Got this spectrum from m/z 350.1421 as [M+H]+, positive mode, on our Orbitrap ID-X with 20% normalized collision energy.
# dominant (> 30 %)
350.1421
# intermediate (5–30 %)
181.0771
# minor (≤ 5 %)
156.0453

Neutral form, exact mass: 349.1350. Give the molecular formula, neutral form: C16H17F2N5O2. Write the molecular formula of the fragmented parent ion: C16H18F2N5O2+. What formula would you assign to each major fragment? 181.0771 C9H10FN2O+. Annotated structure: Cc1cc(C(=O)N2CCN(c3nc(C)c(F)c(=O)[nH]3)CC2)ncc1F.
